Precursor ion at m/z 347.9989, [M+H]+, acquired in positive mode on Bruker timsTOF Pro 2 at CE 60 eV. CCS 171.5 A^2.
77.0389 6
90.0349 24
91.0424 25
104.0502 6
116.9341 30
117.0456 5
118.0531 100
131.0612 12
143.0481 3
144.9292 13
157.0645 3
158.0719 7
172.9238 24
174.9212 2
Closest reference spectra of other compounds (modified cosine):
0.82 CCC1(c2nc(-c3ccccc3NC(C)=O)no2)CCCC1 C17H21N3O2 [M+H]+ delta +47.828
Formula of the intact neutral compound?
C14H10BrN3O3
Fragment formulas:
158.0719 C9H8N3+; 144.9292 C4H2BrO+; 118.0531 C7H6N2+; 116.9341 C3H2Br+; 104.0502 C7H6N+; 91.0424 C6H5N+; 90.0349 C6H4N+; 77.0389 C6H5+
Key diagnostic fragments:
77.0389 = phenyl
Structure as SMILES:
c1(-c2noc(-c3coc(Br)c3)n2)ccccc1NC(C)=O
